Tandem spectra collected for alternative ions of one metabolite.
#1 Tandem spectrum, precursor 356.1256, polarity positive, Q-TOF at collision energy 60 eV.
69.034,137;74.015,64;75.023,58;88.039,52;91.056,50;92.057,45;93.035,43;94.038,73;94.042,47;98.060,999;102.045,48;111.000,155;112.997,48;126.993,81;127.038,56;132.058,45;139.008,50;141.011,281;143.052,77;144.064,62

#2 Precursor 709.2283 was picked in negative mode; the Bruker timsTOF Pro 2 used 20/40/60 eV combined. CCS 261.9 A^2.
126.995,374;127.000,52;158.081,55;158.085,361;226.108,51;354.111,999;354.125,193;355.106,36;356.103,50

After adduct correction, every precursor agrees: 355.1183 from 356.1256 as [M+H]+; 355.1178 from 709.2283 as [2M-H]-.
{"formula": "C17H22ClNO5", "fragments": "from the [2M-H]- precursor, 354.111 C17H21ClNO5-, 226.108 C11H16NO4-, 158.081 C7H12NO3-, 126.995 C6H4ClO-", "smiles": "O=C(O)CN(C(=O)CCCOc1ccccc1Cl)C1CCOCC1"}
